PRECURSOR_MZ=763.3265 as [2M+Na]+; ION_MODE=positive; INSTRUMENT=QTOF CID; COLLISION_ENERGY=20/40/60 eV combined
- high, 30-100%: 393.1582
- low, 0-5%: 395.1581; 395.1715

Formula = C24H22N2O2
Fragments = 393.1582 C24H22N2NaO2+
Rdbe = 15
